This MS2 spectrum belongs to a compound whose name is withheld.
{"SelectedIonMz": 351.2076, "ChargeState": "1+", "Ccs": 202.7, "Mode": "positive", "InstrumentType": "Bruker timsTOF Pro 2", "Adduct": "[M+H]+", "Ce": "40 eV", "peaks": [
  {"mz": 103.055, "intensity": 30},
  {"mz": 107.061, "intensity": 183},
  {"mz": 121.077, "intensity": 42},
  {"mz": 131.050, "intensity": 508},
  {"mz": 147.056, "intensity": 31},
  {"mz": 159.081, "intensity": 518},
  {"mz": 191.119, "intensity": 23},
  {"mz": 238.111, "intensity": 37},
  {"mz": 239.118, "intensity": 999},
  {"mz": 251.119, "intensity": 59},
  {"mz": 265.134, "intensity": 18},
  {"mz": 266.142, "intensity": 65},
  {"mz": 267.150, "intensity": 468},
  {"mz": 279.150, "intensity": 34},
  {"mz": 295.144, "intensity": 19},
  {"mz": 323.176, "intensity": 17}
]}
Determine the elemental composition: C22H26N2O2
Library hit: 4-cyclobutyl-N-{4-[(oxan-4-yl)amino]phenyl}benzamide
What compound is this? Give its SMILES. O=C(Nc1ccc(NC2CCOCC2)cc1)c1ccc(C2CCC2)cc1
